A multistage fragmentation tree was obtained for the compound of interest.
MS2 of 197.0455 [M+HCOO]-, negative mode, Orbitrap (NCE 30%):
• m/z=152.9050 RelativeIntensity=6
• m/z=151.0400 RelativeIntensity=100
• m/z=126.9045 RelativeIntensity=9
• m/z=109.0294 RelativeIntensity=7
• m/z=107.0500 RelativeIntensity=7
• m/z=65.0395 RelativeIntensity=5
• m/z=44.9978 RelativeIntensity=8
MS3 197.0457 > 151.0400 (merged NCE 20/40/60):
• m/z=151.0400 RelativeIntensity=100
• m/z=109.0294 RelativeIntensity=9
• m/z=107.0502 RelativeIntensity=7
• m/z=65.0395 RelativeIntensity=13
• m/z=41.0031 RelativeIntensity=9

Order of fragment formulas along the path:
C9H9O5- -(CH2O2)-> C8H7O3-
FORMULA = C8H8O3
CLASS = Organooxygen compounds / Carbonyl compounds
SMILES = CC(=O)c1cc(O)cc(O)c1
NAME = 3',5'-Dihydroxyacetophenone
